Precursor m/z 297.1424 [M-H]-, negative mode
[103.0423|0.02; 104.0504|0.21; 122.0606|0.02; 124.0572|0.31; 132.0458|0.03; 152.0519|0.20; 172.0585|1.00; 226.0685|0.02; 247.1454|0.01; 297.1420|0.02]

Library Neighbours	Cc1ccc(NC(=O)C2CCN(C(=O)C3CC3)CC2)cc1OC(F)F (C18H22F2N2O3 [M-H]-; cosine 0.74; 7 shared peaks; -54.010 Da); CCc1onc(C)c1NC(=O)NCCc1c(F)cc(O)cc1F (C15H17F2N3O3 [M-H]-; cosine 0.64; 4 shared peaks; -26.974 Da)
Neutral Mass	298.1493
Formula	C15H20F2N2O2
Name	N-[3-(difluoromethoxy)-4-methylphenyl]-2-ethylpyrrolidine-3-carboxamide
Smiles	CCC1NCCC1C(=O)Nc1ccc(C)c(OC(F)F)c1
Instrument	Bruker timsTOF Pro 2
Collision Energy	40 eV
Ccs	170.8
